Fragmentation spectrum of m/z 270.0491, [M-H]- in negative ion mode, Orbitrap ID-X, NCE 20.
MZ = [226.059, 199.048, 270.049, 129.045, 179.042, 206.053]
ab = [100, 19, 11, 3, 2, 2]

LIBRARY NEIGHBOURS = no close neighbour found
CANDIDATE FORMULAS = C9H5N9O2 (-0.9 ppm), C11H8F3N3O2 (-1.8 ppm), C7H15FN3O3PS (+2.9 ppm), C6H14FN5O2S2 (-3.4 ppm), C13H12ClF2NO (-4.3 ppm); 16 CHNOPSFCl formulas within 5 ppm
FORMULA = C11H8F3N3O2
FRAGMENTS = 226.059 C10H7F3N3-, 199.048 C9H6F3N2-
GROUPS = carboxylic acid; benzene ring; pyrimidine; trifluoromethyl
SMILES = O=C(O)CNc1nc(C(F)(F)F)nc2ccccc12
